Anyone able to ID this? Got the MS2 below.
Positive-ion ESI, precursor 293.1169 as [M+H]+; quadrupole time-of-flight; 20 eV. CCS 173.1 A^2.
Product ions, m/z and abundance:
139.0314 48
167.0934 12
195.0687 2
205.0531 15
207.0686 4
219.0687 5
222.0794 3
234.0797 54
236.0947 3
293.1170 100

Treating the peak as [M+H]+ leaves a neutral of 293.1169 - 1.0073 = 292.1096 Da.
Of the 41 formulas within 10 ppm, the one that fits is C14H17ClN4O (+1.8 ppm, RDBE 8).
Reading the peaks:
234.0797 C12H13ClN3+, loss of C2H5NO
219.0687 C12H12ClN2+, loss of C2H6N2O
205.0531 C11H10ClN2+, loss of C3H8N2O
167.0934 C7H11N4O+, loss of C7H7Cl
139.0314 C8H8Cl+, loss of C6H10N4O
Candidate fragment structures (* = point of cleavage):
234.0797 *Cn1cc(NCc2ccc(Cl)cc2C)cn1
167.0934 *CNc1cnn(CC(=O)NC)c1
139.0314 *Cc1ccc(Cl)cc1C
Best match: CNC(=O)Cn1cc(NCc2ccc(Cl)cc2C)cn1 [C14H17ClN4O]
